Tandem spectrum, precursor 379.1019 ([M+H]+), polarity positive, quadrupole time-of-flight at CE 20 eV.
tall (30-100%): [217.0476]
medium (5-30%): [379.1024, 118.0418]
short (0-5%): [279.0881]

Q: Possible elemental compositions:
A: C12H19FN6O3S2 (+0.6 ppm), C17H13F3N4O3 (+1.7 ppm), C14H23Cl2F3N2S (+9.3 ppm); 157 CHNOPSFCl formulas within 10 ppm
Q: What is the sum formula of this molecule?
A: C17H13F3N4O3
Q: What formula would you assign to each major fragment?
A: 217.0476 C10H8F3O2+
Q: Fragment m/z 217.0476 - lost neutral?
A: C7H6N4O
Q: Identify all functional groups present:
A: ester; benzene ring; trifluoromethyl
Q: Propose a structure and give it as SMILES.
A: O=C(Oc1ccc(-n2cnnn2)cc1)c1ccc(COCC(F)(F)F)cc1
